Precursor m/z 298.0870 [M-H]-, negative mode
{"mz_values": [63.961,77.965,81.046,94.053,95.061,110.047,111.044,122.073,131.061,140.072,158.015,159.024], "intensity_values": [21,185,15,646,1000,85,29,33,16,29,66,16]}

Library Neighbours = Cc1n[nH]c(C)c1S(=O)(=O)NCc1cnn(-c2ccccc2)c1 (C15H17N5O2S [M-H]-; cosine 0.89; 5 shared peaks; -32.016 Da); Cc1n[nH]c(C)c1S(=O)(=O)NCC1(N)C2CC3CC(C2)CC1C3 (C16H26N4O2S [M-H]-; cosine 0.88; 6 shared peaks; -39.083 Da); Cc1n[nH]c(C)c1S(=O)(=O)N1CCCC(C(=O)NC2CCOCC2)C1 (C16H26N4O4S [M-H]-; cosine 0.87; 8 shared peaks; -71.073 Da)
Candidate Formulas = C12H17N3O4S (+1.0 ppm), C15H14ClN5 (+1.7 ppm), C11H19ClFNO5 (+2.3 ppm), C14H18ClNO4 (+6.2 ppm); 44 CHNOPSFCl formulas within 10 ppm
Formula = C12H17N3O4S
Fragments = 158.015 C5H6N2O2S-; 95.061 C5H7N2-; 77.965 NO2S-
Smiles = Cc1n[nH]c(C)c1S(=O)(=O)N1CC2(CCC2)C1C(=O)O
Instrument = Bruker timsTOF Pro 2
Collision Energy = 60 eV
Ccs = 171.6
